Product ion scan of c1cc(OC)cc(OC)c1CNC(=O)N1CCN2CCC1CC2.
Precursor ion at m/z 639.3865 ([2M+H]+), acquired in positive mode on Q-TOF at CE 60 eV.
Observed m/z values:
m/z (Th)	norm. int.	annotation
320.197	0.43	C17H26N3O3+
182.129	0.03	C9H16N3O+
153.102	0.20	C8H13N2O+
151.076	1.00	C9H11O2+
127.123	0.66	C7H15N2+
121.065	0.05	C8H9O+
98.097	0.08	C6H12N+
84.081	0.27	C5H10N+
82.065	0.16	C5H8N+
72.081	0.26	C4H10N+
Ion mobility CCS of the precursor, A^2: 253.8
